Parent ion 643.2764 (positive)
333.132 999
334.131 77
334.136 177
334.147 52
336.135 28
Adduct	[2M+Na]+
Formula	C17H18N4O2
Precursor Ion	C34H36N8NaO4+
Fragments	333.132 C17H18N4NaO2+
Instrument	Bruker timsTOF Pro 2
Collision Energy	40 eV
